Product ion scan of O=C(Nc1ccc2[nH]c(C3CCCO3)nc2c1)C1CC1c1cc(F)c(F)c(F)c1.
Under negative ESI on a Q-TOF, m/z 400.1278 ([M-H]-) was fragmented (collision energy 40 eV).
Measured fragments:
ProductMz,Height [%],Annotation
146.0725,5,C8H8N3-
157.0645,9,
171.0426,26,C9H6F3-
171.0802,6,
172.0879,29,C10H10N3-
184.0879,4,C11H10N3-
197.0228,39,C10H4F3O-
201.0910,65,
202.0986,86,C11H12N3O-
228.0786,39,C12H10N3O2-
241.0853,4,
242.0937,6,C13H12N3O2-
254.0938,9,C14H12N3O2-
357.1225,8,C20H16F3N2O-
370.1186,6,C20H15F3N3O-
400.1293,100,C21H17F3N3O2-
CCS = 195.1
